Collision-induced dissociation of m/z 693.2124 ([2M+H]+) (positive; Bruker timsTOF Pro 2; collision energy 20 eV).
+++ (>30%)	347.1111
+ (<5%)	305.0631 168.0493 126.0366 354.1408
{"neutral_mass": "346.1021", "formula": "C14H22N2O4S2", "smiles": "O(C(C)C)C1CN(S(=O)(=O)c2ccc(CCNC(C)=O)s2)C1"}
